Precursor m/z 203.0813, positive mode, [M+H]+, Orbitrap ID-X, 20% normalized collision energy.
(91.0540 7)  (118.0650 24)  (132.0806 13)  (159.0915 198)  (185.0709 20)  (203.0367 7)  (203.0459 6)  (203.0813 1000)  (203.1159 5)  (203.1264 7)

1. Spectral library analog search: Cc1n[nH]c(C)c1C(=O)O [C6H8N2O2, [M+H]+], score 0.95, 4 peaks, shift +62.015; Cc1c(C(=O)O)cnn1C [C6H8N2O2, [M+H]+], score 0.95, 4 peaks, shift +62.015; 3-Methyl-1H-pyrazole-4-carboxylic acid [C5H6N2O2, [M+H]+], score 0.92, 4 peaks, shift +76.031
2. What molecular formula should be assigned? C11H10N2O2
3. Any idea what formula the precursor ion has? C11H11N2O2+
4. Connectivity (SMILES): Cn1nc(-c2ccccc2)cc1C(=O)O
